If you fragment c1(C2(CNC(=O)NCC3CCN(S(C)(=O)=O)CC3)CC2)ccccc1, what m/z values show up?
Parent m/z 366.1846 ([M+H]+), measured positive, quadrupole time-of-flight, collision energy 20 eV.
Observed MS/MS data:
idx        m/e        Int.
1          366.1850   33
2          236.1068   11
3          219.0802   25
4          195.0968   3
5          193.1010   46
6          176.0745   44
7          148.1127   100
8          131.0860   14
Ion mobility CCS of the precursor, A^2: 181.6
